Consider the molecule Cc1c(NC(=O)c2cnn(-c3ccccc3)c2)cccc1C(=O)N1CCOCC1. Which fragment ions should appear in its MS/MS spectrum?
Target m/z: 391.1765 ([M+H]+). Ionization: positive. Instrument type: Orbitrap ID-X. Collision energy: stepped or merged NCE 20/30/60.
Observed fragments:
70.0284;82,
104.0490;100,
114.0547;39,
132.0440;26,
160.0389;78,
171.0548;1000,
304.1077;829,
391.1756;104
